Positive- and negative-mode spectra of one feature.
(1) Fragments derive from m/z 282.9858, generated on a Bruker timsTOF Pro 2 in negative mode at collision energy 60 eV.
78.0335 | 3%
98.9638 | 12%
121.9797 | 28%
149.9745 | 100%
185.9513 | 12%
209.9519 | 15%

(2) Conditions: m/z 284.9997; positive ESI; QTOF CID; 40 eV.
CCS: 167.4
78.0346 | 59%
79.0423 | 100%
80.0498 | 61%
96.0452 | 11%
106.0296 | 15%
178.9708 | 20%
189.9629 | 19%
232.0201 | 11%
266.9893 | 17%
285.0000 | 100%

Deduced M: 283.9931 from 282.9858 as [M-H]-; 283.9924 from 284.9997 as [M+H]+.
formula	C12H7Cl2FN2O
fragments	from the [M+H]+ precursor, 266.9893 C12H6Cl2FN2+; 232.0201 C12H6ClFN2+; 189.9629 C7H3Cl2FN+; 106.0296 C6H4NO+; 80.0498 C5H6N+
name	N-(4,5-dichloro-2-fluorophenyl)pyridine-3-carboxamide
smiles	O=C(Nc1cc(Cl)c(Cl)cc1F)c1cccnc1
